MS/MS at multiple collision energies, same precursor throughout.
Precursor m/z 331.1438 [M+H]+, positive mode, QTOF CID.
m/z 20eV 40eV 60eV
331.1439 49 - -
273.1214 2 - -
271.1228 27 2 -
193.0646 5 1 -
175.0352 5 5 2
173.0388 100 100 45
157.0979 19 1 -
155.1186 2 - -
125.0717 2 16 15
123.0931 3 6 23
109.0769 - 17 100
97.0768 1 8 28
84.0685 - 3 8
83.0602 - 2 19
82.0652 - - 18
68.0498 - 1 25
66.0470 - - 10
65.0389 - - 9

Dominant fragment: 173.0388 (C6H9N2O2S+) at low energy, 109.0769 (C6H9N2+) at high energy.
FRAGMENTS	271.1228 C11H19N4O2S+, 173.0388 C6H9N2O2S+, 157.0979 C7H13N2O2+, 125.0717 C6H9N2O+, 109.0769 C6H9N2+, 97.0768 C5H9N2+, 83.0602 C4H7N2+, 82.0652 C5H8N+
FORMULA	C13H22N4O4S
SMILES	Cn1nc(C)c(S(=O)(=O)N2CCN(C(=O)COC)CC2)c1C
